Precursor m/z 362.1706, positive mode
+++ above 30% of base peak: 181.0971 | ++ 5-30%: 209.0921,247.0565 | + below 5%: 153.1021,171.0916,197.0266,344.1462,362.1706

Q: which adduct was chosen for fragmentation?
[M+H]+
Neutral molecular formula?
C18H23N3O5
What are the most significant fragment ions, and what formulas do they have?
209.0921 C10H13N2O3+, 181.0971 C9H13N2O2+, 153.1021 C8H13N2O+
Assigned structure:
COc1ccc(NC(=O)C(C)N2C(=O)NC3(CCCC3)C2=O)cc1OC
Which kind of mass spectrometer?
Orbitrap ID-X
Which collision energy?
NCE 20%
